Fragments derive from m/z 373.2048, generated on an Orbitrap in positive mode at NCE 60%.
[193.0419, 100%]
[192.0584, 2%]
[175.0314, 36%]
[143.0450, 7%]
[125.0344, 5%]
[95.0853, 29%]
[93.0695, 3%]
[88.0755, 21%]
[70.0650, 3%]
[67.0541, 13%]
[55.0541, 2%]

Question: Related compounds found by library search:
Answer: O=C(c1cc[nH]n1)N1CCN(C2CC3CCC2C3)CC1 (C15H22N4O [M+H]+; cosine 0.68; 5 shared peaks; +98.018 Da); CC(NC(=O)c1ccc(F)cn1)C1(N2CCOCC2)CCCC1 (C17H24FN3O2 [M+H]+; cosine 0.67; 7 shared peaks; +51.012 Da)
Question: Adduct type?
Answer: [M+H]+
Question: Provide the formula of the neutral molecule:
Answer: C17H26F2N4O3
Question: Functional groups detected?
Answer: amide, tertiary amine, morpholine, pyrazole
Question: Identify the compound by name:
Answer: 5-(difluoromethoxy)-1-methyl-N-{[1-(morpholin-4-yl)cyclohexyl]methyl}-1H-pyrazole-3-carboxamide
Question: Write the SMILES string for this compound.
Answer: Cn1nc(C(=O)NCC2(N3CCOCC3)CCCCC2)cc1OC(F)F
